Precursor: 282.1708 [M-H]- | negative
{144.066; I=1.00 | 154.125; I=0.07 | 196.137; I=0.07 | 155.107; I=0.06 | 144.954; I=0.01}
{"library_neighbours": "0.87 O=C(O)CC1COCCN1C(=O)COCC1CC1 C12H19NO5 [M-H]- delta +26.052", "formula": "C15H25NO4", "smiles": "CCC1CCC(C(=O)N2CCOCC2CC(=O)O)CC1", "name": "2-{4-[(1s,4r)-4-ethylcyclohexanecarbonyl]morpholin-3-yl}acetic acid", "instrument": "Bruker timsTOF Pro 2", "collision_energy": "40 eV", "ccs": "188.8"}
